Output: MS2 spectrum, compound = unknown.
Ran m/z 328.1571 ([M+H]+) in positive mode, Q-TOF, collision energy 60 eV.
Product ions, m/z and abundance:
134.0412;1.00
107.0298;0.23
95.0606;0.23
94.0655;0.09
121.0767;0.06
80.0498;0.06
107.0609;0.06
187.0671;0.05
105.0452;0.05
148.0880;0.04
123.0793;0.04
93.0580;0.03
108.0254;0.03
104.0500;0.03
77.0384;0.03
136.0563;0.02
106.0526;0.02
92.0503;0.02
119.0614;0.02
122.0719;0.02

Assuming [M+H]+, what neutral mass results? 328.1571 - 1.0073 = 327.1498 Da.
For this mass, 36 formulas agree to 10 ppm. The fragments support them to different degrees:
C17H18FN5O +0.9 ppm, 100%
C14H19F2N5O2 -2.6 ppm, 98%
C15H23FN3O2P -4.2 ppm, 98%
best_formula=C17H18FN5O ppm_error=+0.9 rdbe=11
Main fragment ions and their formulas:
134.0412 C8H5FN+, loss of C9H14N4O
107.0298 C7H4F+, loss of C10H15N5O
95.0606 C5H7N2+, loss of C12H12FN3O
94.0655 C6H8N+, loss of C11H11FN4O
80.0498 C5H6N+, loss of C12H13FN4O
Likely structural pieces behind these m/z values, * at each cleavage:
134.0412 *Cc1cc(F)ccc1C#N
107.0298 *Cc1cc(F)ccc1*
95.0606 *C(*)c1cnn(C)c1
The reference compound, Cn1cc(C2CN(Cc3cc(F)ccc3C#N)CC2C(N)=O)cn1, has the formula C17H18FN5O.
